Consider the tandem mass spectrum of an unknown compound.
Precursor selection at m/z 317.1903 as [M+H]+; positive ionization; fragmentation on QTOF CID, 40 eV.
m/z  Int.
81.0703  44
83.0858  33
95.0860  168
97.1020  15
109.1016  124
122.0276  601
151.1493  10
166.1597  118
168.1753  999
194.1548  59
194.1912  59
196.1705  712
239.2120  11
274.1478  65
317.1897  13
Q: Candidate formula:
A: C15H28N2O3S
Q: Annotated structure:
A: CC(NS(C)(=O)=O)C(=O)N1CCCC2(CCCCCC2)C1
